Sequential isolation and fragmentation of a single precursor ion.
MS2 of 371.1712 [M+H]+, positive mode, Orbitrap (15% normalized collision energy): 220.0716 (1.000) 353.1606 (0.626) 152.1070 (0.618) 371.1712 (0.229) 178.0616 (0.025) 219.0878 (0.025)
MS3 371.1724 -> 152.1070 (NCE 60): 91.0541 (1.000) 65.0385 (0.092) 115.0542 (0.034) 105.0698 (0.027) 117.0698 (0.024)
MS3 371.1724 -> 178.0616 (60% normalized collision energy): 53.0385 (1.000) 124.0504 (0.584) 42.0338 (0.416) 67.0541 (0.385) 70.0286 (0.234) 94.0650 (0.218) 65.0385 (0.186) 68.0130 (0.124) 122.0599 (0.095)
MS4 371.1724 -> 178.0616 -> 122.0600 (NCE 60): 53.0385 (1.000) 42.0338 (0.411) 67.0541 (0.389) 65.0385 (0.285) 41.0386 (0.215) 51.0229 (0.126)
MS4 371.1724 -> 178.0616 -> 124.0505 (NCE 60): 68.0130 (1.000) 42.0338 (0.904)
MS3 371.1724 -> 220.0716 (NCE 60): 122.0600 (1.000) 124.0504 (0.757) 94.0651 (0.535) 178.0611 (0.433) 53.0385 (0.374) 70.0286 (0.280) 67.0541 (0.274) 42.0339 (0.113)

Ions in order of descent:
C19H23N4O4+ -(C10H9N3O3)-> C9H14NO+
C19H23N4O4+ -(C11H15NO2)-> C8H8N3O2+ -(CN2O)-> C7H8NO+
C19H23N4O4+ -(C11H15NO2)-> C8H8N3O2+ -(C3H2O)-> C5H6N3O+
C19H23N4O4+ -(C9H13NO)-> C10H10N3O3+
What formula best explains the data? C19H22N4O4. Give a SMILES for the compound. Cc1[nH]c2cc(=O)[nH]n2c(=O)c1CCC(=O)NC(CO)Cc1ccccc1.
